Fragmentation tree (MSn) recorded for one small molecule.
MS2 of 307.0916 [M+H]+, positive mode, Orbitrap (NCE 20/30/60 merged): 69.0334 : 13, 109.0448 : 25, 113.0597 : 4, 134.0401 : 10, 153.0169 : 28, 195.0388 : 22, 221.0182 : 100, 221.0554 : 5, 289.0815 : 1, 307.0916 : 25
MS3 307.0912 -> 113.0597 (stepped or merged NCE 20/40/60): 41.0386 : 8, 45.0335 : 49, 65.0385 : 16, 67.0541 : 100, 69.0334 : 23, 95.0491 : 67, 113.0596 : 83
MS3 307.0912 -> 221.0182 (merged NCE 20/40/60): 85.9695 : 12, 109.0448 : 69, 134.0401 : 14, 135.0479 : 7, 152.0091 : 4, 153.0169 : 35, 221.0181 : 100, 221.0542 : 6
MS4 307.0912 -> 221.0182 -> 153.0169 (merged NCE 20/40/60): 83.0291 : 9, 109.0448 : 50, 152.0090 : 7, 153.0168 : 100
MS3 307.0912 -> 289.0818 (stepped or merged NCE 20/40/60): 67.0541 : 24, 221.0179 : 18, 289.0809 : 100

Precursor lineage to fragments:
C15H16FN2O2S+ -(C9H7FN2S)-> C6H9O2+
C15H16FN2O2S+ -(C5H10O)-> C10H6FN2OS+
C15H16FN2O2S+ -(H2O)-> C15H14FN2OS+
1. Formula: C15H15FN2O2S
2. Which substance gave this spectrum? N-[5-(4-fluorophenyl)-1,3-thiazol-2-yl]-2-methyloxolane-3-carboxamide
3. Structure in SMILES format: CC1OCCC1C(=O)Nc1ncc(-c2ccc(F)cc2)s1
